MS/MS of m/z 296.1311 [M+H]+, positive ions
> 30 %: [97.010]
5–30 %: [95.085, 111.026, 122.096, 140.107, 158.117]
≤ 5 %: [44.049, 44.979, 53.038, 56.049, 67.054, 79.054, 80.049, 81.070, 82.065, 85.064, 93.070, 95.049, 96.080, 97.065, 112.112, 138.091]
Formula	C15H21NO3S
Rdbe	6
Groups	carboxylic acid; amide; piperidine; thiophene
Smiles	O=C(O)CCC1CCN(C(=O)CCc2cccs2)CC1
Instrument	Orbitrap ID-X
Collision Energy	60% (normalized)
